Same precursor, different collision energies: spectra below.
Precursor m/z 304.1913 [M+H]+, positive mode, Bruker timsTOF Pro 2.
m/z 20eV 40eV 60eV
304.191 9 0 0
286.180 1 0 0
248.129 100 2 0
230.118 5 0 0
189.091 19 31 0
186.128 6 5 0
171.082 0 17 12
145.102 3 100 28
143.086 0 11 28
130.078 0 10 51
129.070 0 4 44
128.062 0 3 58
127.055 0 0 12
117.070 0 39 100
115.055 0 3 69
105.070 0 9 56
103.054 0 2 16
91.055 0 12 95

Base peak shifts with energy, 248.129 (C14H18NO3+) first, then 117.070 (C9H9+) at the top of the ramp.
1. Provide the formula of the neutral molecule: C18H25NO3
2. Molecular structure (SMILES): CC1(C)CC(NCC2CCCc3ccc(C(=O)O)cc32)CO1
